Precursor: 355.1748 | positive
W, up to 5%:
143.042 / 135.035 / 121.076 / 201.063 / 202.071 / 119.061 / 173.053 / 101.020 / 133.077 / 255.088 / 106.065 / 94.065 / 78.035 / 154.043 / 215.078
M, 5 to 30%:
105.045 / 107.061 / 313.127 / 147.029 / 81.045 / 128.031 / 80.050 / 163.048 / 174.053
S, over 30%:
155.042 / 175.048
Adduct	[M+H]+
Formula	C17H21F3N4O
Fragments	175.048 C7H6F3N2+; 155.042 C7H5F2N2+; 105.045 C6H5N2+
Smiles	CC(C)n1cc(C2CN(c3ccnc(C(F)(F)F)c3)CC2CO)cn1
Instrument	Bruker timsTOF Pro 2
Collision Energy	60 eV
Ccs	188.6
